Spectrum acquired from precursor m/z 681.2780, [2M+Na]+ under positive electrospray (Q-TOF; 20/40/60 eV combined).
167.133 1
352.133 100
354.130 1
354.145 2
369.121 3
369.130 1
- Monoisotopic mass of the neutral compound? 329.1439
- Predicted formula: C16H21F2NO4
- Fragment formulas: 352.133 C16H21F2NNaO4+
